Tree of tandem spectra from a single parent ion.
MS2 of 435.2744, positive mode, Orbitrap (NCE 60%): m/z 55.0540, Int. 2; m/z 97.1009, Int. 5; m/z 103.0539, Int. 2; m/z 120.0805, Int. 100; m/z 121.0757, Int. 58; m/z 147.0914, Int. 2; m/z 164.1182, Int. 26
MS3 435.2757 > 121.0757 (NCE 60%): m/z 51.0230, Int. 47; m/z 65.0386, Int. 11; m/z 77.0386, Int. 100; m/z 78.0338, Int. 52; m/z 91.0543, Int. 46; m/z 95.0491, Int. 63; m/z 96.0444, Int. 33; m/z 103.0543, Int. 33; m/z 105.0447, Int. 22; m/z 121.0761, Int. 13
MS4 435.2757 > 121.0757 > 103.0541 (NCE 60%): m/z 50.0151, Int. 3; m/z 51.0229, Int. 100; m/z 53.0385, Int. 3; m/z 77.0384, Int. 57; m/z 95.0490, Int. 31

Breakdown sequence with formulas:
C26H35N4O2+ -(C19H26N2O2)-> C7H9N2+
ADDUCT: [M+H]+
FORMULA: C26H34N4O2
SMILES: O=C(CC1CCCCC1)NC(Cc1ccccc1)C(=O)N1CCN(c2ccccn2)CC1
NAME: 2-CYCLOHEXYL-N-{1-OXO-3-PHENYL-1-[4-(PYRIDIN-2-YL)PIPERAZIN-1-YL]PROPAN-2-YL}ACETAMIDE
